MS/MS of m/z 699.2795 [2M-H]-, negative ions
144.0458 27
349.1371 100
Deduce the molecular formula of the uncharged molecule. C21H19FN2O2
Proposed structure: c1(C2CCC(NC(=O)c3cc4ccccc4c(=O)[nH]3)C2)ccc(F)cc1
MS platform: Bruker timsTOF Pro 2
CE: stepped 20/40/60 eV
CCS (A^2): 258.3
